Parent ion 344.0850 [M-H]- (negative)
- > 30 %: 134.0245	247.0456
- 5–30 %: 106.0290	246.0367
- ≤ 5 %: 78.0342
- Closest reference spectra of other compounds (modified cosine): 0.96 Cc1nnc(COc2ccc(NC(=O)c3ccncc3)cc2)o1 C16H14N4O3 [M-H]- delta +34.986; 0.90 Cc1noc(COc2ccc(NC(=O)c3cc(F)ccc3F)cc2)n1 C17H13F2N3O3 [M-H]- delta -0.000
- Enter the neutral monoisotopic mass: 345.0925
- Candidate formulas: C17H13F2N3O3 (-0.6 ppm), C13H17F5NO2P (+1.7 ppm), C13H20N3O4PS (+3.1 ppm), C12H13F6N3O2 (+3.1 ppm), C11H24ClN3O3S2 (-7.2 ppm); 88 CHNOPSFCl formulas within 10 ppm
- Based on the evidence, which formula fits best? C17H13F2N3O3
- Major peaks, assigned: 247.0456 C13H7F2NO2-; 246.0367 C13H6F2NO2-; 134.0245 C7H4NO2-; 106.0290 C6H4NO-
- Structural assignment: Cc1noc(COc2ccc(NC(=O)c3ccc(F)c(F)c3)cc2)n1
- Which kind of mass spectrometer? Bruker timsTOF Pro 2
- CE: stepped 20/40/60 eV
- CCS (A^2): 208.7
